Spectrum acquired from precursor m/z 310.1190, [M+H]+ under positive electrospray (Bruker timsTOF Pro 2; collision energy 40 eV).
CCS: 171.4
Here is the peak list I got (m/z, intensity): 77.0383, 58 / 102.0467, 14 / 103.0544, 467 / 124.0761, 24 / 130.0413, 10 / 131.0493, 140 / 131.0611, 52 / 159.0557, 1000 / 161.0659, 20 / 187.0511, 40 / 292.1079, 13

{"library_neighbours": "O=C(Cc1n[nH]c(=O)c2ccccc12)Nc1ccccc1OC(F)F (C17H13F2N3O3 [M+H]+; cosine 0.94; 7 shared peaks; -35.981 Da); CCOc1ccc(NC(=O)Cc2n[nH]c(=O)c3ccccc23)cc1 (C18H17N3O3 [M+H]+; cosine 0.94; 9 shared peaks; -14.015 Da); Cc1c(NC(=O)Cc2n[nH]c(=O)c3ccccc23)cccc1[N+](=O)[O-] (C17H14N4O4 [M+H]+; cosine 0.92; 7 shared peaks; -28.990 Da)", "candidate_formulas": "C8H17FN7O3P (+0.9 ppm), C17H15N3O3 (+1.2 ppm), C11H21Cl2N5O (-1.9 ppm); 41 CHNOPSFCl formulas within 10 ppm", "formula": "C17H15N3O3", "name": "N-(4-methoxyphenyl)-2-(4-oxo-3,4-dihydrophthalazin-1-yl)acetamide", "smiles": "COc1ccc(NC(=O)Cc2n[nH]c(=O)c3ccccc23)cc1"}
